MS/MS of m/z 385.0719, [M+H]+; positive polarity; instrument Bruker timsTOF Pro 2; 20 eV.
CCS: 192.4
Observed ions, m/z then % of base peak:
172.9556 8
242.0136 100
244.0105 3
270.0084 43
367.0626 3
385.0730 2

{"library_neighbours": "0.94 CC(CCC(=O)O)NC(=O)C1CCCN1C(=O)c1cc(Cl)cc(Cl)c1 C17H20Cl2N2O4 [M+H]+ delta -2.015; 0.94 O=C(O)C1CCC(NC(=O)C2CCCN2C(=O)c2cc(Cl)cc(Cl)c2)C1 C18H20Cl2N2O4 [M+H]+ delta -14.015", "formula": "C17H18Cl2N2O4", "fragments": "270.0084 C12H10Cl2NO2+; 242.0136 C11H10Cl2NO+; 172.9556 C7H3Cl2O+", "smiles": "O=C(NCC1(C(=O)O)CC1)C1CCCN1C(=O)c1cc(Cl)cc(Cl)c1"}
